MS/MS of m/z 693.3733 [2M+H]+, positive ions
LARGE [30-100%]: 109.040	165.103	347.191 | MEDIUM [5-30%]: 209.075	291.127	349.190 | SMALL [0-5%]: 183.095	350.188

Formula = C18H26N4OS
Fragments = 347.191 C18H27N4OS+, 291.127 C14H19N4OS+, 209.075 C10H13N2OS+, 165.103 C9H13N2O+, 109.040 C5H5N2O+
Smiles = Cc1cnc(C2CCN(C(=O)c3cn(C(C)(C)C)nc3C)CC2)s1
Instrument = Bruker timsTOF Pro 2
Collision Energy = stepped 20/40/60 eV
Ccs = 276.1
